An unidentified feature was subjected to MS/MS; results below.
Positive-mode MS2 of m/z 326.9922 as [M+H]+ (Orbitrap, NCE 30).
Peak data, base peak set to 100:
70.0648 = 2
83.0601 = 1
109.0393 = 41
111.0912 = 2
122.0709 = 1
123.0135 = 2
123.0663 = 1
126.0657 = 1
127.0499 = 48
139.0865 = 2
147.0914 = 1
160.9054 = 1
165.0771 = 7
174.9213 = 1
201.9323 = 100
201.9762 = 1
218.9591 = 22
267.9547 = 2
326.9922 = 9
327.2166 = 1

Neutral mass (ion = [M+H]+): 326.9922 - 1.0073 = 325.9849 Da.
Allowing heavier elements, C11H11BrN4OS fits at +3.8 ppm (RDBE 8).
Top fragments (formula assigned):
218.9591 C6H8BrN2S+, loss of C5H4N2O
201.9323 C6H5BrNS+, loss of C5H7N3O
165.0771 C7H9N4O+, loss of C4H3BrS
109.0393 C5H5N2O+, loss of C6H7BrN2S
Fragment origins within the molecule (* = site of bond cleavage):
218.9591 *NN=C(C)c1ccc(Br)s1
201.9323 *N=C(C)c1ccc(Br)s1
165.0771 *C(C)=NNC(=O)c1cc(C)[nH]n1
109.0393 *C(=O)c1cc(C)[nH]n1
Annotation: CC(=NNC(=O)c1cc(C)[nH]n1)c1ccc(Br)s1, C11H11BrN4OS
